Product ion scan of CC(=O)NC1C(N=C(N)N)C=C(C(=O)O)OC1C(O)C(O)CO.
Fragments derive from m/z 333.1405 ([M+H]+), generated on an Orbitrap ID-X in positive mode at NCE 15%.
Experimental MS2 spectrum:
60.0553:100; 167.0336:3; 274.0924:5; 333.1406:39
